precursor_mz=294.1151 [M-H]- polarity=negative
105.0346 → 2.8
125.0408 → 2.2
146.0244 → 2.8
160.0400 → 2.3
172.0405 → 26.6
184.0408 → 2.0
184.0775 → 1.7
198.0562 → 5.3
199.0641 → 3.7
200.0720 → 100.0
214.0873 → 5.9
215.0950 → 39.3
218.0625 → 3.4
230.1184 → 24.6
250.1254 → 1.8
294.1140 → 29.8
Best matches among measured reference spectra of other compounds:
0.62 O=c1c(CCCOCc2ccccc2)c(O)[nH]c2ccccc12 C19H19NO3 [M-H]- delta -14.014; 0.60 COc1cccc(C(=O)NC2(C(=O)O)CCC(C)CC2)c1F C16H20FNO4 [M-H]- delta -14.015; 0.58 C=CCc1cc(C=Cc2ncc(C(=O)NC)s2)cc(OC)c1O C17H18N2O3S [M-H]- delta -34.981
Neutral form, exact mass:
295.1220
Candidate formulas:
C15H18FNO4 (+1.3 ppm), C9H22N5O2PS (-2.7 ppm), C16H14FN5 (-3.2 ppm), C8H15F2N7O3 (+6.5 ppm), C13H26ClNS2 (+9.7 ppm); 27 CHNOPSFCl formulas within 10 ppm
Molecular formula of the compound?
C15H18FNO4
Formula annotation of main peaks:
215.0950 C13H13NO2-, 200.0720 C12H10NO2-, 172.0405 C10H6NO2-
What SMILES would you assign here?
c1cc(C(=O)N2CCCC(C)C2C(=O)O)c(F)cc1OC
MS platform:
Bruker timsTOF Pro 2
Energy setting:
20/40/60 eV combined
Collision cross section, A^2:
170.2
